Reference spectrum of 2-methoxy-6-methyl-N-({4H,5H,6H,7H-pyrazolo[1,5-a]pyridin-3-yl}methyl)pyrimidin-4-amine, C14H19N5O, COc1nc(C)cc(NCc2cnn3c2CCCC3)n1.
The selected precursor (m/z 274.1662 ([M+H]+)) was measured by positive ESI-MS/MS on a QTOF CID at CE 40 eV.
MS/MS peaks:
Tall (30-100%) | 135.0922 [C8H11N2+]
Medium (5-30%) | 107.0608 [C6H7N2+] 140.0824 [C6H10N3O+]
